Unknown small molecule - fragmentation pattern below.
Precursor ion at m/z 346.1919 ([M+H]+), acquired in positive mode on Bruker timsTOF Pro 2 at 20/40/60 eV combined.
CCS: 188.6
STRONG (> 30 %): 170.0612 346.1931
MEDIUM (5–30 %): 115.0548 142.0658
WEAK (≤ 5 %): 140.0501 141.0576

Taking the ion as [M+H]+, the neutral mass is 346.1919 - 1.0073 = 345.1846 Da.
A 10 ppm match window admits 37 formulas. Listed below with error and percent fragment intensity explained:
C22H23N3O +1.5 ppm, 99%
C19H24FN3O2 -1.8 ppm, 99%
C20H28NO2P -3.3 ppm, 99%
C21H28ClNO -3.8 ppm, 99%
Candidate C22H23N3O preferred (+1.5 ppm, RDBE 13); candidates such as C19H24FN3O2 achieve the same coverage only with more heteroatom kinds.
Interpreting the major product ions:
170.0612 C11H8NO+, loss of C11H16N2
142.0658 C10H8N+, loss of C12H16N2O
115.0548 C9H7+, loss of C13H17N3O
Annotation: Cc1ccc2cccc(C(=O)N3CCC(Cc4ccccn4)CC3)c2n1, C22H23N3O
